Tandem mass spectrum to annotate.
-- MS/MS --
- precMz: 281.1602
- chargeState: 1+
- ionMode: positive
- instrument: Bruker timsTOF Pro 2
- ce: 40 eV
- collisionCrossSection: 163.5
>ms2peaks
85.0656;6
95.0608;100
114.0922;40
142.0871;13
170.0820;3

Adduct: [M+H]+
Neutral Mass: 280.1535
Precursor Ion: C13H21N4O3+
Fragments: 170.0820 C8H12NO3+; 142.0871 C7H12NO2+; 114.0922 C6H12NO+; 95.0608 C5H7N2+; 85.0656 C5H9O+
Formula: C13H20N4O3
Rdbe: 6
Groups: amide, lactam, alcohol, pyrazole
Smiles: Cn1cc(CNC(=O)CN2CCCCC(O)C2=O)cn1
